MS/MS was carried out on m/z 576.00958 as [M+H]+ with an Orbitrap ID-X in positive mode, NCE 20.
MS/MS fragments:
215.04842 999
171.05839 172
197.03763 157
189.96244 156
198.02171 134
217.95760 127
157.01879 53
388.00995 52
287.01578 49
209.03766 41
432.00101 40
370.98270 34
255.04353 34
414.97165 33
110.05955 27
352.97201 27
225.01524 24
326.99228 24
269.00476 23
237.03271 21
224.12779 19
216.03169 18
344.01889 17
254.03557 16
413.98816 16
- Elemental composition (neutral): C17H17N7O8S4
- In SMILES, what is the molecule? COC1(NC(=O)C2SC(=C(C(N)=O)C(=O)O)S2)C(=O)N2C(C(=O)O)=C(CSc3nnnn3C)CSC21
- What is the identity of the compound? cefotetan
